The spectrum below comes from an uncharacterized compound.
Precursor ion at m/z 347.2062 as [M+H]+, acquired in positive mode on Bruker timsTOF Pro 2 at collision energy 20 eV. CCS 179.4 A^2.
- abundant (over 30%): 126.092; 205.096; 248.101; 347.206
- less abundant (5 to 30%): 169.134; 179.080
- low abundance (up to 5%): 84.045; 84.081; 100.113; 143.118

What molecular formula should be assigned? C16H25F3N4O. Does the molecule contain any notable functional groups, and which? urea; pyrazole; trifluoromethyl. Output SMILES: Cc1nn(CC(F)(F)F)c(C)c1C(C)NC(=O)N(C(C)C)C1CC1.
